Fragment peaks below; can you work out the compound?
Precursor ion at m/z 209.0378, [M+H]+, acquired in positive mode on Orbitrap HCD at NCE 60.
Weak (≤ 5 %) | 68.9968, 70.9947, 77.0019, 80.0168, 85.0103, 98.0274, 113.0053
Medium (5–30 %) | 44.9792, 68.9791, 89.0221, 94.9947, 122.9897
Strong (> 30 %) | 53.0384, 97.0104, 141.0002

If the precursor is [M+H]+, then M = 209.0378 - 1.0073 = 208.0305 Da.
A 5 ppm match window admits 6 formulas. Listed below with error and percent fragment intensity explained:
C9H8N2O2S -0.6 ppm, 97%
C7H10FO4P +2.2 ppm, 14%
C6H6F2N2O4 +4.6 ppm, 14%
Checked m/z 97.0104 again - fits C5H5S+ under C9H8N2O2S, nothing fits under C7H10FO4P.
Formula C9H8N2O2S matches the most product ion signal (-0.6 ppm, 7 rings plus double bonds).
Fragment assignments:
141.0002 C6H5O2S+, loss of C3H4N2
122.9897 C6H3OS+, loss of C3H6N2O
113.0053 C5H5OS+, loss of C4H4N2O
97.0104 C5H5S+, loss of C4H4N2O2
94.9947 C5H3S+, loss of C4H6N2O2
85.0103 C4H5S+, loss of C5H4N2O2
Fragment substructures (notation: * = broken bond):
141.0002 *Cc1csc(C(=O)O)c1
122.9897 *Cc1csc(C(*)=O)c1
113.0053 *C(=O)c1cc(*)cs1
97.0104 *Cc1csc(*)c1
Note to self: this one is O=C(O)c1cc(Cn2cccn2)cs1, C9H8N2O2S.
